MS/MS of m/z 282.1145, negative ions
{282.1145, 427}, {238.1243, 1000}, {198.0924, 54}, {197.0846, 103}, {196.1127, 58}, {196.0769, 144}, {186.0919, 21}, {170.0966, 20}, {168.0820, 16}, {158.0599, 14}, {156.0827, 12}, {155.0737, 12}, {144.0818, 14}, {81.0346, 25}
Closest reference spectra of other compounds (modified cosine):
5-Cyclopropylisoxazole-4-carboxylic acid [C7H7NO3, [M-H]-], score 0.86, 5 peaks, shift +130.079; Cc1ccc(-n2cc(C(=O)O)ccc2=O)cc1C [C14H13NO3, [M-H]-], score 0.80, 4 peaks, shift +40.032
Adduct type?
[M-H]-
What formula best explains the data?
C17H17NO3
Fragmentation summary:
238.1243 C16H16NO-, 198.0924 C13H12NO-, 197.0846 C13H11NO-, 196.1127 C14H14N-, 196.0769 C13H10NO-
Connectivity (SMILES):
O=C(O)c1coc(CN2CC3CC2(c2ccccc2)C3)c1
Instrument:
Bruker timsTOF Pro 2
Collision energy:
20 eV
Collision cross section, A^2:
176.9
